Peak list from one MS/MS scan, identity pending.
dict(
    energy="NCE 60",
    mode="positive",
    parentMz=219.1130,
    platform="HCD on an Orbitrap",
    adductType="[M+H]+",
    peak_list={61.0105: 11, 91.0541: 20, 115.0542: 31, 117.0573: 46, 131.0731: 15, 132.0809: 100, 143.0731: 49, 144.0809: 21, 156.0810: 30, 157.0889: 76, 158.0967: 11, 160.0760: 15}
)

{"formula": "C12H14N2O2", "class": "Indolyl carboxylic acids and derivatives", "groups": "carboxylic acid; primary amine; benzene ring; indole", "smiles": "Cn1cc(CC(N)C(=O)O)c2ccccc21", "name": "1-Methyl-L-tryptophan", "reported_from": "Aspergillus fumigatus"}
